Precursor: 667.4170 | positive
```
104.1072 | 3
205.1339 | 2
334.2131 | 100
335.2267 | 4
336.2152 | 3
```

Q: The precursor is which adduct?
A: [2M+H]+
Q: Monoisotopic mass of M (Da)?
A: 333.2052
Q: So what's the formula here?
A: C18H27N3O3
Q: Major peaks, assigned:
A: 334.2131 C18H28N3O3+, 104.1072 C5H14NO+
Q: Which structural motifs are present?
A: amide; alcohol; urea; benzene ring; piperidine
Q: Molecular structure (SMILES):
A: CC(C)C(CO)NC(=O)NC1CCN(C(=O)c2ccccc2)CC1
Q: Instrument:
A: Bruker timsTOF Pro 2
Q: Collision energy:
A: 20 eV
Q: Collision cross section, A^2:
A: 250.8
